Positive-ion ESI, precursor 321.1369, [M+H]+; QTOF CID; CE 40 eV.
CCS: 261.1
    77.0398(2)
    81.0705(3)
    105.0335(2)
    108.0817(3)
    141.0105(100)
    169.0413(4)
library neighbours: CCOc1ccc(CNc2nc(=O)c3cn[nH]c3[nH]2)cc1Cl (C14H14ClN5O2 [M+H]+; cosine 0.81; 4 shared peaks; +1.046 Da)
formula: C17H21ClN2O2
fragments: 169.0413 C9H10ClO+; 141.0105 C7H6ClO+; 108.0817 C7H10N+
name: N-[(3-chloro-4-ethoxyphenyl)methyl]-1-cyanocyclohexane-1-carboxamide
smiles: CCOc1ccc(CNC(=O)C2(C#N)CCCCC2)cc1Cl
